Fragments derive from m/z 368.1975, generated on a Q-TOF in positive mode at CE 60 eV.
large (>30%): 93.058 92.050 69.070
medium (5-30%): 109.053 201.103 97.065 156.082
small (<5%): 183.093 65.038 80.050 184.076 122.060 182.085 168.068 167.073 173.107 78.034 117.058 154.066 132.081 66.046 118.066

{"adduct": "[M+H]+", "precursor_ion": "C21H26N3O3+", "fragments": "93.058 C6H7N+; 92.050 C6H6N+; 69.070 C5H9+", "formula": "C21H25N3O3", "smiles": "CC(NC(=O)C1CCCC1)C(=O)Nc1cccc(OCc2ccccn2)c1", "name": "2-(cyclopentylformamido)-N-{3-[(pyridin-2-yl)methoxy]phenyl}propanamide"}
